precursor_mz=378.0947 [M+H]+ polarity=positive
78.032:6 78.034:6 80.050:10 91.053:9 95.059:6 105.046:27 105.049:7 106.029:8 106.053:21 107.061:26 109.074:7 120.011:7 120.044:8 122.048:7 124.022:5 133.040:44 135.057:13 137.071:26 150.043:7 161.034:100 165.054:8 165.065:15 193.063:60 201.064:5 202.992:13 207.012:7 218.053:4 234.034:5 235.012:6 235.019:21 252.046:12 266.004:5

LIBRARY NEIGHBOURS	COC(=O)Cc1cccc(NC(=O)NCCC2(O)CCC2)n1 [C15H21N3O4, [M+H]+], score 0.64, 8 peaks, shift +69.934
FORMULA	C17H19N3O3S2
FRAGMENTS	235.019 C10H7N2O3S+, 234.034 C10H8N3O2S+, 106.029 C6H4NO+, 80.050 C5H6N+, 78.034 C5H4N+, 78.032 C5H4N+
RDBE	10
SMILES	CCCSc1nc2c(c(=O)[nH]1)C(c1cccs1)C(C(=O)OC)=C(C)N2
INSTRUMENT	Bruker timsTOF Pro 2
COLLISION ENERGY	60 eV
CCS	280.2
